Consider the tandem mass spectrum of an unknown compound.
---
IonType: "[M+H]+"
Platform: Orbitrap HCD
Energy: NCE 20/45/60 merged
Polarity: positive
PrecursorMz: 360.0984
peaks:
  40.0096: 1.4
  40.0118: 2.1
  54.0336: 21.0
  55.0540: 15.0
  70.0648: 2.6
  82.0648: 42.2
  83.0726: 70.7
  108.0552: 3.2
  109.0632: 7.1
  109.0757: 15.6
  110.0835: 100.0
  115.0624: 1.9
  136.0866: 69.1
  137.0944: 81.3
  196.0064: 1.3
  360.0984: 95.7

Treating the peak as [M+H]+ leaves a neutral of 360.0984 - 1.0073 = 359.0911 Da.
55 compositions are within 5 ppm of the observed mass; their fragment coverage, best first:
C13H13N9O2S -0.5 ppm, 99%
C15H16F3N3O2S -1.1 ppm, 99%
C14H19Cl2N5O2 -1.3 ppm, 99%
C20H13N3O4 +1.4 ppm, 99%
C17H14FN3O5 -1.7 ppm, 99%
Equally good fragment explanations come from C15H16F3N3O2S and C20H13N3O4. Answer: C15H16F3N3O2S, with -1.1 ppm error and RDBE 8.
Here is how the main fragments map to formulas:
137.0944 C7H11N3+, loss of C8H6F3O2S
136.0866 C7H10N3+, loss of C8H7F3O2S
110.0835 C6H10N2+, loss of C9H7F3NO2S
109.0757 C6H9N2+, loss of C9H8F3NO2S
55.0540 C4H7+, loss of C11H10F3N3O2S
Conclusion: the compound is O=S(=O)(Nc1cnn2c1CCCC2)c1ccc(CC(F)(F)F)cc1, formula C15H16F3N3O2S.
